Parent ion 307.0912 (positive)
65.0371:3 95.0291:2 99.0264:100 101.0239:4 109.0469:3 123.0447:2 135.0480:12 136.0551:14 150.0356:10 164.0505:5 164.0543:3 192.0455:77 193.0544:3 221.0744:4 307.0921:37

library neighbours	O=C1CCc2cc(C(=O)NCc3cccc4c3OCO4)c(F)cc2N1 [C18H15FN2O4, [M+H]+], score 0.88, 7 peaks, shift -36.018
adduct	[M+H-H2O]+
formula	C15H17FN2O3S
precursor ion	C15H16FN2O2S+
fragments	192.0455 C10H7FNO2+; 164.0505 C9H7FNO+; 150.0356 C8H5FNO+; 136.0551 C8H7FN+; 99.0264 C5H7S+
smiles	S1CCC(O)(CNC(=O)c2cc3c(cc2F)NC(=O)CC3)C1
instrument	Bruker timsTOF Pro 2
collision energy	stepped 20/40/60 eV
ccs	171.8
